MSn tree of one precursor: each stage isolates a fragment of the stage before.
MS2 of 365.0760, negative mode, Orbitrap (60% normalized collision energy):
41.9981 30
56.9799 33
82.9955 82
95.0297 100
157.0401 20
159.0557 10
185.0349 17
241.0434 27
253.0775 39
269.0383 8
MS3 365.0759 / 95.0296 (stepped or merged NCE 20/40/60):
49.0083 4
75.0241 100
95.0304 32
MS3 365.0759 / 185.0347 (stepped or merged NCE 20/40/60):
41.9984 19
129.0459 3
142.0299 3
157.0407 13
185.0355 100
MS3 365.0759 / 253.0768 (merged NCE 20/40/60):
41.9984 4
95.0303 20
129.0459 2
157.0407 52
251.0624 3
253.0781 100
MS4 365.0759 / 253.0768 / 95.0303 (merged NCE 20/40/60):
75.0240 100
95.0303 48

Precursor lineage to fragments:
C20H14FN2O2S-, minus C14H10N2O2S gives C6H4F-
C20H14FN2O2S-, minus C10H9FS gives C10H5N2O2-
Anyone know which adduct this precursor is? [M-H]-
Top-ranked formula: C20H15FN2O2S
SMILES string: O=C(Nc1ccc2c(c1)N(C(=O)c1cccs1)CC2)c1ccc(F)cc1
